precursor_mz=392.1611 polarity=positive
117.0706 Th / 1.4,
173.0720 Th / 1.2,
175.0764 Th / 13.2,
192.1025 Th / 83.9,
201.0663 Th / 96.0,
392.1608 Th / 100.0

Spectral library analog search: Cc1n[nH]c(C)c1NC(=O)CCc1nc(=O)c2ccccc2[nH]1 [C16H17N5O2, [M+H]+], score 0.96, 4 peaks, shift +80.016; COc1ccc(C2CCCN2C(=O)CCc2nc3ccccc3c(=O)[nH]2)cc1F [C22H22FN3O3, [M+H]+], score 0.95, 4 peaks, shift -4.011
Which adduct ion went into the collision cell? [M+H]+
Chemical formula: C22H21N3O4
Report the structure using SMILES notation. C1CC(c2ccc3c(c2)OCO3)N(C(=O)CCc2nc3ccccc3c(=O)[nH]2)C1
Instrument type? Bruker timsTOF Pro 2
Collision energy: 20 eV
Collision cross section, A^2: 196.1
